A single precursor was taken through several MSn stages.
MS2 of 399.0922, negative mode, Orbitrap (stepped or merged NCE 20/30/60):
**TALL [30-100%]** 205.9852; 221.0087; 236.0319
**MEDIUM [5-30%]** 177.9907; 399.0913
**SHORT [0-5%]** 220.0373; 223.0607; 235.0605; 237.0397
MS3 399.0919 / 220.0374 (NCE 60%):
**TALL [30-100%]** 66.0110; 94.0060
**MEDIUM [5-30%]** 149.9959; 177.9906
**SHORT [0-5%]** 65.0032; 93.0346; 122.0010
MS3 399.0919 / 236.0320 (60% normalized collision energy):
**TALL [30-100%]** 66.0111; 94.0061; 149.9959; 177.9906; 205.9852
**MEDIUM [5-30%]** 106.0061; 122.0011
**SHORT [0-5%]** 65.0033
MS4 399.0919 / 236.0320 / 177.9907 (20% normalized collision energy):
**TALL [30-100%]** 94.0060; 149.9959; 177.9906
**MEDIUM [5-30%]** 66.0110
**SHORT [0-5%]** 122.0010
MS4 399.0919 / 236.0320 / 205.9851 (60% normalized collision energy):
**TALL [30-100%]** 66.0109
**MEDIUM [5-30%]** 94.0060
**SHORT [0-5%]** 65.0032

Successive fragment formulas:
C17H19O11-, minus C6H11O6 gives C11H8O5-
C17H19O11-, minus C6H11O5 gives C11H8O6-, minus C3H6O gives C8H2O5-
C17H19O11-, minus C6H11O5 gives C11H8O6-, minus C2H6 gives C9H2O6-
Adduct	[M-H]-
Formula	C17H20O11
Class	Phenylpropanoids and polyketides > Coumarins and derivatives > Coumarin glycosides
Name	5-Hydroxyisofraxidin 7-beta-D-Glucoside
Smiles	COc1c(OC2OC(CO)C(O)C(O)C2O)c(OC)c2oc(=O)ccc2c1O
